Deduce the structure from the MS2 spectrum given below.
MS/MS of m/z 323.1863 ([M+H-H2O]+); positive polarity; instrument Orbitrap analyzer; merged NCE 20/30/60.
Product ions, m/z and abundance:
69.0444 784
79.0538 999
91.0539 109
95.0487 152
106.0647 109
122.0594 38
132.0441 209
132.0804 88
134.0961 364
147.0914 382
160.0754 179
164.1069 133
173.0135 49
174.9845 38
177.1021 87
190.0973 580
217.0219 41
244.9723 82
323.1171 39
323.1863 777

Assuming [M+H-H2O]+, what neutral mass results? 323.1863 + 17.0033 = 340.1896 Da.
Candidate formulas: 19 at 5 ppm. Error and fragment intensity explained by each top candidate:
C9H22F2N10O2 +0.2 ppm, 80%
C19H24N4O2 -1.0 ppm, 95%
C10H26FN8O2P -1.3 ppm, 78%
C16H25FN4O3 -4.4 ppm, 95%
Coverage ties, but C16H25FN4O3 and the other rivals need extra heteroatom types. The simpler C19H24N4O2 is right (-1.0 ppm; RDBE 10).
Going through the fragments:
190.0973 C10H12N3O+, loss of C9H11N
160.0754 C10H10NO+, loss of C9H13N3
147.0914 C9H11N2+, loss of C10H12N2O
134.0961 C9H12N+, loss of C10H11N3O
132.0441 C8H6NO+, loss of C11H17N3
79.0538 C6H7+, loss of C13H16N4O
69.0444 C3H5N2+, loss of C16H18N2O
Portions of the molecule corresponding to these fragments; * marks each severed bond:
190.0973 *C(=O)NC1CC(Cn2cccn2)CC1*
160.0754 *C(=O)N1CCCc2ccccc21
147.0914 *C1CC(Cn2cccn2)CC1*
134.0961 *N1CCCc2ccccc21
All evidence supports C19H24N4O2 with the connectivity O=C(NC1CC(Cn2cccn2)CC1O)N1CCCc2ccccc21.
